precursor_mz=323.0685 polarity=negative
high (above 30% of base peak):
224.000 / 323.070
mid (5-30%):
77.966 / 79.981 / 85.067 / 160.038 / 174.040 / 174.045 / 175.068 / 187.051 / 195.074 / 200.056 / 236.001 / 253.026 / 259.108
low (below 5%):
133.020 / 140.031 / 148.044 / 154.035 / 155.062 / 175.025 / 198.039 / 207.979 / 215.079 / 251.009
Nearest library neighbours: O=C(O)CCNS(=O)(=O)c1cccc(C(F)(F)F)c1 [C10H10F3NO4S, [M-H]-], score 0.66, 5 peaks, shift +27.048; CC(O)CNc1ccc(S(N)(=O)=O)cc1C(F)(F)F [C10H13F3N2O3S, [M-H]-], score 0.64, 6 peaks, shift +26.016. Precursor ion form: [M-H]-. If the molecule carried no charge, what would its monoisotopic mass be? 324.0755. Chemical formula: C12H15F3N2O3S. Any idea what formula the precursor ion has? C12H14F3N2O3S-. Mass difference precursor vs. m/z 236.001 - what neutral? C4H9NO. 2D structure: FC(F)(F)c1cc(S(N)(=O)=O)ccc1N1CCCC(O)C1. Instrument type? Bruker timsTOF Pro 2. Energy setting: 40 eV. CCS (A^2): 170.7.
